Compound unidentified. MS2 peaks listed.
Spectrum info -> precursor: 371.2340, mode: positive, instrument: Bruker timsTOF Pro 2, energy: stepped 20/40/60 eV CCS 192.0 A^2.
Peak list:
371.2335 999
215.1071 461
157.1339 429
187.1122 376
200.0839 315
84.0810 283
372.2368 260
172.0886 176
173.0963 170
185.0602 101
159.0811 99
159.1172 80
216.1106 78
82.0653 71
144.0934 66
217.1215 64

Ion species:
[M+H]+
Neutral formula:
C22H30N2O3
Which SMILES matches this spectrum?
C1CC(N(C)C(C)=O)CCN1C(=O)C1CC12CCOc1cc(C)c(C)cc12
